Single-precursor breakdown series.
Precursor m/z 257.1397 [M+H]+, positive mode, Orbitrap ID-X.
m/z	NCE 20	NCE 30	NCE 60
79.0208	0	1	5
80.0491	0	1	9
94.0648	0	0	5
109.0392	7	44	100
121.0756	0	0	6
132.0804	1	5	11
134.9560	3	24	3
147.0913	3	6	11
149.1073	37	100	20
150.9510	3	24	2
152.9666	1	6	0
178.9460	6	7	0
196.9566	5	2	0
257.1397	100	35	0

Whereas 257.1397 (C14H17N4O+) is the most intense fragment under gentle conditions, 109.0392 (C5H5N2O+) prevails under harsh ones.
1. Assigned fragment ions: 149.1073 C9H13N2+, 147.0913 C9H11N2+, 132.0804 C9H10N+, 109.0392 C5H5N2O+
2. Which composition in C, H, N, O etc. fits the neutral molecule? C14H16N4O
3. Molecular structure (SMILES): Cc1[nH]ncc1C(=O)N1CCCC1c1cccnc1
